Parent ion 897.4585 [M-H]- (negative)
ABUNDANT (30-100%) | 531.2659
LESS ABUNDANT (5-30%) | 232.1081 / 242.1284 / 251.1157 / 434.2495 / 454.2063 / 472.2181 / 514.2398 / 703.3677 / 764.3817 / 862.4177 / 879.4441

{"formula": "C41H62N12O11", "smiles": "CCC(C)C(NC(=O)C(Cc1ccc(O)cc1)NC(=O)C(NC(=O)C(CCCN=C(N)N)NC(=O)C(N)CC(=O)O)C(C)C)C(=O)NC(Cc1cnc[nH]1)C(=O)N1CCCC1C(=O)O", "name": "Angiotensin (1-7)", "instrument": "Orbitrap ID-X", "collision_energy": "NCE 30"}
